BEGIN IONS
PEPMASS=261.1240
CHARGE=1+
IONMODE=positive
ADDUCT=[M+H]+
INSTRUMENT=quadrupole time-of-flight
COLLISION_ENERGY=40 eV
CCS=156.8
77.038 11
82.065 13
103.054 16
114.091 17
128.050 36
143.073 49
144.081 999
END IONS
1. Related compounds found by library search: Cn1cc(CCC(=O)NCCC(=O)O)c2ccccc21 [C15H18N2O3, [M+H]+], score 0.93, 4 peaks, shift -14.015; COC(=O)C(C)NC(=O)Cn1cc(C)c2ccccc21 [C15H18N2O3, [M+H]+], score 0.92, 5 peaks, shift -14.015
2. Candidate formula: C14H16N2O3
3. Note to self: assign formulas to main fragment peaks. 144.081 C10H10N+, 143.073 C10H9N+, 128.050 C9H6N+
4. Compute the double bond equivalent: 8
5. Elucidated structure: CC(NC(=O)Cc1cn(C)c2ccccc12)C(=O)O
